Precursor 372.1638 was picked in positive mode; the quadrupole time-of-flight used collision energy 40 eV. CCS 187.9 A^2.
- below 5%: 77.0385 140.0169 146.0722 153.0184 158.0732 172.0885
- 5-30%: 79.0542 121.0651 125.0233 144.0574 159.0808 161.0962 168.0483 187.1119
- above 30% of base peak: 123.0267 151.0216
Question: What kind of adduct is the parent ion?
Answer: [M+H]+
Question: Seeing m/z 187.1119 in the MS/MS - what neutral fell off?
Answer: C8H11NO2S
Question: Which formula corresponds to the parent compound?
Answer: C21H25NO3S
Question: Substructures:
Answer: amide; methoxy; benzene ring; thiophene
Question: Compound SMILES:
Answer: COc1ccc(C2(CNC(=O)c3sccc3C3CC3)CCOCC2)cc1
